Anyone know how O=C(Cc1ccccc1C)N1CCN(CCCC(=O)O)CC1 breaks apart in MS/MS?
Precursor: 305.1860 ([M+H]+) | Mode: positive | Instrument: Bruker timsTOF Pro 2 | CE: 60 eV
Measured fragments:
	69.033: 42 = C4H5O+
	77.039: 207 = C6H5+
	79.054: 164 = C6H7+
	84.082: 21 = C5H10N+
	87.044: 66 = C4H7O2+
	87.091: 36 = C4H11N2+
	103.055: 182 = C8H7+
	105.071: 999 = C8H9+
	112.076: 99 = C6H10NO+
